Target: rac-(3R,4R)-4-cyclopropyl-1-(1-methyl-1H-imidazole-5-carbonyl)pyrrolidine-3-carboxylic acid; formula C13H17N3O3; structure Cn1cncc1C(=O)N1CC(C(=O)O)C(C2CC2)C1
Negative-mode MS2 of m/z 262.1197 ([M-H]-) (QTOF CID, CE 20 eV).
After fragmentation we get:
81.046 <16>
124.051 <7>
218.130 <100>
262.120 <62>
Collision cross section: 163.2
